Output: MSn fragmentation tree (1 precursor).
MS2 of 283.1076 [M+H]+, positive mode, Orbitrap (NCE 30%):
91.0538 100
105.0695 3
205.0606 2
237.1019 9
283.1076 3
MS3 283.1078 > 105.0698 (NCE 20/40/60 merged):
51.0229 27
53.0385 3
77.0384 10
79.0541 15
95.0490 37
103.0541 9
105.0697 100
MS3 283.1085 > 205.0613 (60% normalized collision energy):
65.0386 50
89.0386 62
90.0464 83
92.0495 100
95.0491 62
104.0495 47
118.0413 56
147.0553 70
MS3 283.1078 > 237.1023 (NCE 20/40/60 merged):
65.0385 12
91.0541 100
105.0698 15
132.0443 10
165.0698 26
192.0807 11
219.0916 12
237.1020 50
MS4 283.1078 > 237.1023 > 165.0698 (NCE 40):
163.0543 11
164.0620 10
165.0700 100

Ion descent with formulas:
C16H15N2O3+ -(C6H6)-> C10H9N2O3+
C16H15N2O3+ -(CH2O2)-> C15H13N2O+
Q: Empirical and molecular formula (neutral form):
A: C16H14N2O3
Q: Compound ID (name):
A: bendazac
Q: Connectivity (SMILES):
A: O=C(O)COc1nn(Cc2ccccc2)c2ccccc12
